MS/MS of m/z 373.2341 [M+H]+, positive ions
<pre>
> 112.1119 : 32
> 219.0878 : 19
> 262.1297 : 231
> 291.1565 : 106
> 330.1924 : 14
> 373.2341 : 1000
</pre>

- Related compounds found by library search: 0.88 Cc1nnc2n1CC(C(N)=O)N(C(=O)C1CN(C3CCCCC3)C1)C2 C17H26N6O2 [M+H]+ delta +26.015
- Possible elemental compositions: C19H28N6O2 (-1.5 ppm), C10H30FN10O2P (-1.8 ppm), C21H37ClOS (+3.9 ppm); 23 CHNOPSFCl formulas within 5 ppm
- Formula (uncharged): C19H28N6O2
- Parent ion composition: C19H29N6O2+
- Major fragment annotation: 291.1565 C13H19N6O2+, 262.1297 C12H16N5O2+, 112.1119 C7H14N+
- Proposed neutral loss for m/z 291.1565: C6H10
- Inferred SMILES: O=C(Nc1cnc(N2CCNCC2)nc1)C1CC(=O)N(C2CCCCC2)C1
- Which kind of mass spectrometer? Orbitrap ID-X
- Energy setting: 20% (normalized)
